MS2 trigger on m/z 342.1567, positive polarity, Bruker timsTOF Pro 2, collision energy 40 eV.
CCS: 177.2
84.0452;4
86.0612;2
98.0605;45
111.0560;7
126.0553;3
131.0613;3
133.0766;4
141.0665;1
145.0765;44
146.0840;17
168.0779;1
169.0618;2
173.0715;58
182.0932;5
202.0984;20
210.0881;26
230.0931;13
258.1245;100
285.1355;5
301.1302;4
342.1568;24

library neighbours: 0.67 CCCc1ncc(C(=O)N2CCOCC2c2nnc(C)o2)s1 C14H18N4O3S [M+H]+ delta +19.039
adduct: [M+H]+
formula: C17H19N5O3
smiles: Cc1nnc(C2CN(C(=O)Cn3c(C)nc4ccccc43)CCO2)o1
name: 1-[2-(5-methyl-1,3,4-oxadiazol-2-yl)morpholin-4-yl]-2-(2-methyl-1H-1,3-benzodiazol-1-yl)ethan-1-one
